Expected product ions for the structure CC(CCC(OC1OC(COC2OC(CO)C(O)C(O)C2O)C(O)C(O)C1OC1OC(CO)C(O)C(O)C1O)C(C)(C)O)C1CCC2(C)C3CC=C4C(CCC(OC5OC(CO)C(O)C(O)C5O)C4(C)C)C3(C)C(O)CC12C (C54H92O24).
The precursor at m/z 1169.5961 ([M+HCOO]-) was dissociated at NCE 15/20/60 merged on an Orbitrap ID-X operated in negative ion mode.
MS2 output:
59.0134|28 71.0134|100 85.0288|60 89.0241|46 97.0292|28 101.0240|79 113.0240|46 125.0236|32
